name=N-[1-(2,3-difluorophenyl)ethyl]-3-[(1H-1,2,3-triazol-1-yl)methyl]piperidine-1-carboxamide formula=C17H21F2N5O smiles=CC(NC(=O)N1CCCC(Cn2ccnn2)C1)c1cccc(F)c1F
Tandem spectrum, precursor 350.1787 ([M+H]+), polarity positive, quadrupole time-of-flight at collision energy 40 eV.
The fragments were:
70.041  2% "C2H4N3+"
79.055  3%
81.071  7% "C6H9+"
96.081  5% "C6H10N+"
98.097  27% "C6H12N+"
101.040  3%
111.056  6% "C5H7N2O+"
121.046  3%
124.076  2% "C7H10NO+"
141.052  25% "C8H7F2+"
141.103  10% "C7H13N2O+"
167.130  8%
193.109  100% "C9H13N4O+"
Collision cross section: 179.6
